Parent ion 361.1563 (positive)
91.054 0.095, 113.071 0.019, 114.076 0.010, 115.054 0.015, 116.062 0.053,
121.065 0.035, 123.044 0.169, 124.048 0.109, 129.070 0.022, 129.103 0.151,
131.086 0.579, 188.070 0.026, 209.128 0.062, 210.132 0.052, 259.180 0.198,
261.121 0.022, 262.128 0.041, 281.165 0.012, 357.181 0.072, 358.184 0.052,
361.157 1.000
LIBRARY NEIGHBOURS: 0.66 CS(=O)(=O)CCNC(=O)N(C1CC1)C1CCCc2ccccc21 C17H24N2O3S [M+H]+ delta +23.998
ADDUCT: [M+Na]+
CANDIDATE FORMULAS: C17H26N2O3S (+2.0 ppm), C10H20F6N6 (+5.1 ppm), C9H23ClN10O2 (-6.9 ppm), C22H26OS (-9.9 ppm); 44 CHNOPSFCl formulas within 10 ppm
FORMULA: C17H26N2O3S
PRECURSOR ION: C17H26N2NaO3S+
RDBE: 6
SMILES: CCN(C(=O)NCc1ccc2c(c1)CCC2)C(C)CS(C)(=O)=O
INSTRUMENT: Bruker timsTOF Pro 2
COLLISION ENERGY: 20/40/60 eV combined
CCS: 176.1
